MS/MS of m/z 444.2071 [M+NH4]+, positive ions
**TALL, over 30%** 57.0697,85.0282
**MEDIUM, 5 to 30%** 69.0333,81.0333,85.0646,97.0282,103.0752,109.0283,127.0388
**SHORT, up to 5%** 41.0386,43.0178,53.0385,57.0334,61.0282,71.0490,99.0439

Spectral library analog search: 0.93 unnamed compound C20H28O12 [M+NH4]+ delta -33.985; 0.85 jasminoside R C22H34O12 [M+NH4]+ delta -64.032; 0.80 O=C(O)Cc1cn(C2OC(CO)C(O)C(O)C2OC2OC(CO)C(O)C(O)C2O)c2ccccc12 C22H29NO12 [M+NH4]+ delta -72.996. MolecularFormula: C17H30O12. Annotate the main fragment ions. 85.0282 C4H5O2+, 81.0333 C5H5O+, 57.0697 C4H9+. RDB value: 3. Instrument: Orbitrap ID-X. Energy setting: NCE 60%.
